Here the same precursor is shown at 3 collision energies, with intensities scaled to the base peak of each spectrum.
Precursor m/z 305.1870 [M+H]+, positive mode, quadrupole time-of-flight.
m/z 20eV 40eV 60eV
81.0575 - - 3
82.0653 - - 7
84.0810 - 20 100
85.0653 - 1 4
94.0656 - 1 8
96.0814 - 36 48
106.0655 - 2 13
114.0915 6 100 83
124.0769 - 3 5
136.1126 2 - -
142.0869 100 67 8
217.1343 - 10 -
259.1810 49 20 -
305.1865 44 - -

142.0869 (C7H12NO2+) dominates at low energy and 84.0810 (C5H10N+) at high energy.
{"fragments": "259.1810 C16H23N2O+, 142.0869 C7H12NO2+, 114.0915 C6H12NO+, 106.0655 C7H8N+, 96.0814 C6H10N+, 84.0810 C5H10N+", "formula": "C17H24N2O3", "name": "2-methyl-1-{[phenyl(propan-2-yl)carbamoyl]methyl}pyrrolidine-2-carboxylic acid", "smiles": "CC(C)N(C(=O)CN1CCCC1(C)C(=O)O)c1ccccc1"}
